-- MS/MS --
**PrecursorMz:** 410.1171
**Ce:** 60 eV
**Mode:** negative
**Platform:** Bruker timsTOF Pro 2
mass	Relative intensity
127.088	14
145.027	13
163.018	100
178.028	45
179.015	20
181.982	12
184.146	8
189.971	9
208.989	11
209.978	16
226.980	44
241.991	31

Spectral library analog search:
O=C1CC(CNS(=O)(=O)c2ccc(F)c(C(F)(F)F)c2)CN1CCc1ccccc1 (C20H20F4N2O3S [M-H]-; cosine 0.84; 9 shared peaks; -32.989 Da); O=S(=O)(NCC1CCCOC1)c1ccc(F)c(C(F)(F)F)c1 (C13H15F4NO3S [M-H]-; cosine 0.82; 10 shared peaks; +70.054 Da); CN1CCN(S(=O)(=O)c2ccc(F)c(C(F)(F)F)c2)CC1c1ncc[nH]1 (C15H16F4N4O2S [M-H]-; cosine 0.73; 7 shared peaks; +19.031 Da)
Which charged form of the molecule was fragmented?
[M-H]-
What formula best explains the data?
C16H21F4N3O3S
Connectivity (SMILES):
NC(=O)C1CCCN(CCCNS(=O)(=O)c2ccc(F)c(C(F)(F)F)c2)C1
